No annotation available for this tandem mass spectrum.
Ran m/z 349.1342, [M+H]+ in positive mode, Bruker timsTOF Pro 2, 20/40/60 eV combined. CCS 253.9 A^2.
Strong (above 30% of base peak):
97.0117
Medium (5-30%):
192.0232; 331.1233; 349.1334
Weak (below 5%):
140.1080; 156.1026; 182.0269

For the [M+H]+ case the neutral comes to 349.1342 - 1.0073 = 348.1269 Da.
Elemental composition C16H20N4O3S (+3.8 ppm, RDBE 9), picked from 85 formulas within 10 ppm.
Identify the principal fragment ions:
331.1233 C16H19N4O2S+, loss of water (H2O)
192.0232 C8H6N3OS+, loss of C8H15NO2
97.0117 C5H5S+, loss of C11H16N4O3
Putative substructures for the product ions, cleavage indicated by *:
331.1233 *C(=O)CCC1CCCCN1C(=O)c1cn(Cc2cccs2)nn1
192.0232 *C(=O)c1cn(Cc2cccs2)nn1
97.0117 *Cc1cccs1
Correct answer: O=C(O)CCC1CCCCN1C(=O)c1cn(Cc2cccs2)nn1 with formula C16H20N4O3S
